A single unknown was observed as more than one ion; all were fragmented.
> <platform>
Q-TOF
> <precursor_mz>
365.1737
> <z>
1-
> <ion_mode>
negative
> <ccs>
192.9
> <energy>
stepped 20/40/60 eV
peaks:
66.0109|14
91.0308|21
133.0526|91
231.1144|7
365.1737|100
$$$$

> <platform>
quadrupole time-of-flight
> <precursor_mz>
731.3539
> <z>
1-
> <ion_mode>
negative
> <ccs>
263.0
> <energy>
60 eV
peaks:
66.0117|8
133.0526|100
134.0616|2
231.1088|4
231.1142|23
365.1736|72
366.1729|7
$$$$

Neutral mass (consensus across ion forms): 366.1810 from 365.1737 as [M-H]-, 366.1806 from 731.3539 as [2M-H]-
formula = C19H22N6O2
fragments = from the [M-H]- precursor, 231.1144 C13H15N2O2-, 133.0526 C6H5N4-
smiles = CCC(C)C(=O)Nc1cccc(CNC(=O)c2nc3nccc(C)n3n2)c1
